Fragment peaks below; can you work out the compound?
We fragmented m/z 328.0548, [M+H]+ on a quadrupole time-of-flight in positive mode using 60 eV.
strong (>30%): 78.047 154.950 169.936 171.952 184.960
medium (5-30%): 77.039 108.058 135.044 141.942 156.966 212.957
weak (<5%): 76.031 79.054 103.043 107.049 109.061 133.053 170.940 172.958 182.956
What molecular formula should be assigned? C14H18BrNO3. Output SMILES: N(C(=O)c1cc(OC)ccc1Br)C1(C)CCCOC1. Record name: 2-bromo-5-methoxy-N-(3-methyloxan-3-yl)benzamide.
